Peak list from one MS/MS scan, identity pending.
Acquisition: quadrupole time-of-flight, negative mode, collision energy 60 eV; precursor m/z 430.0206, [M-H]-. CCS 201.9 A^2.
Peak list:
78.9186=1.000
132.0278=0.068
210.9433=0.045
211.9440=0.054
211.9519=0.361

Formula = C19H15BrFN3O3
Groups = amide, carbamate, benzene ring, indole, aryl fluoride, aryl bromide
Smiles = O=C(NCc1cccc(N2CCOC2=O)c1)c1cc2c(F)cc(Br)cc2[nH]1
